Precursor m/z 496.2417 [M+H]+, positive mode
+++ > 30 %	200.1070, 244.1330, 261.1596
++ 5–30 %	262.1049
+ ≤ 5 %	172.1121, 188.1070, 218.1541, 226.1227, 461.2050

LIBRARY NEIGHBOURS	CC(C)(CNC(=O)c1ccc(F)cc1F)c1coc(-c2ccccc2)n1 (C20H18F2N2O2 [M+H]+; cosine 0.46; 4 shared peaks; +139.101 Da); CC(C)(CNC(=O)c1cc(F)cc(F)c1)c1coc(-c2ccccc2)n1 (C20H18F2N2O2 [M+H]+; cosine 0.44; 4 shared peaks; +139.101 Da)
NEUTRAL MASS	495.2345
FORMULA	C25H32F3N3O4
RDBE	10
CLASS	Organoheterocyclic compounds > Indoles and derivatives > Indolecarboxylic acids and derivatives
SMILES	C(c1cc2c(c(C(N)=O)c1)N(CCCO)CC2)C(C)NCCOc1ccccc1OCC(F)(F)F
NAME	Silodosin
INSTRUMENT	Orbitrap ID-X
COLLISION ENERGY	30% (normalized)
